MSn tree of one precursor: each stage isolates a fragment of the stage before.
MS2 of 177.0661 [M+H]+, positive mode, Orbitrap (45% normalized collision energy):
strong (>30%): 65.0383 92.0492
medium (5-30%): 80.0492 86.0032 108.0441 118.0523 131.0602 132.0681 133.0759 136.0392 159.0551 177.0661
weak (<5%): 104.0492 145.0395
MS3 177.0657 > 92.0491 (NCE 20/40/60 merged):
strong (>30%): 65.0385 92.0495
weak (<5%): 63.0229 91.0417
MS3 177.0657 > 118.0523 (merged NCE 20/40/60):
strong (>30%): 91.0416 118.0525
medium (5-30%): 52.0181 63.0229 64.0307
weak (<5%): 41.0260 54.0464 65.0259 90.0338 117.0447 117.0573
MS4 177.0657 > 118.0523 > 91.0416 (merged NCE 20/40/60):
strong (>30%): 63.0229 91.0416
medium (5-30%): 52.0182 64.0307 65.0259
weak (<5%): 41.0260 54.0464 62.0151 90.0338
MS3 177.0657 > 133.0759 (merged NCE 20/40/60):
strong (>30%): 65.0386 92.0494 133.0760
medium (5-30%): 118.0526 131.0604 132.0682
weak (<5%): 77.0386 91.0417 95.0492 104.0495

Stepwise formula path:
C9H9N2O2+ -(C2H3O2)-> C7H6N2+ -(CHN)-> C6H5N+
C9H9N2O2+ -(CO2)-> C8H9N2+
1. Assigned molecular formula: C9H8N2O2
2. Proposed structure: Cc1[nH]nc2ccc(C(=O)O)cc12
